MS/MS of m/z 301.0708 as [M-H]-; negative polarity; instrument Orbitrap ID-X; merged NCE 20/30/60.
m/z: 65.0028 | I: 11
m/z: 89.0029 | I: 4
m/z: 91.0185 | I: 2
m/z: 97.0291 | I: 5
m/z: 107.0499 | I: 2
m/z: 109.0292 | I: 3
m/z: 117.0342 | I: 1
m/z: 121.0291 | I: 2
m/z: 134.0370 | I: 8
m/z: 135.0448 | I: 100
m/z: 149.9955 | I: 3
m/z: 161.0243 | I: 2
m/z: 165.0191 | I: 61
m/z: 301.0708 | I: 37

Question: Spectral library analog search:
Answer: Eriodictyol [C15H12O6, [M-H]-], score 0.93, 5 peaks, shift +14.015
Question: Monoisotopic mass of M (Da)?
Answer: 302.0790
Question: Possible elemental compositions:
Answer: C14H16F2O3S (-2.5 ppm), C10H7FN10O (-2.5 ppm), C16H14O6 (-3.2 ppm), C12H10F4N4O (-3.3 ppm), C8H16ClFN4O5 (-4.1 ppm); 28 CHNOPSFCl formulas within 5 ppm
Question: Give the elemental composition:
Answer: C16H14O6
Question: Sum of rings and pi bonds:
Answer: 10
Question: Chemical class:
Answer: Flavonoids / O-methylated flavonoids
Question: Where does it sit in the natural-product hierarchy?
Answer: Shikimates and Phenylpropanoids / Flavonoids
Question: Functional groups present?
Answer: ketone; phenol; methoxy; benzene ring
Question: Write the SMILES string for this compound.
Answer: COc1cc(O)c2c(c1)OC(c1cc(O)cc(O)c1)CC2=O
Question: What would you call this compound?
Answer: Blumeatin
Question: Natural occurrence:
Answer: Vitex agnus-castus, Dodonaea viscosa
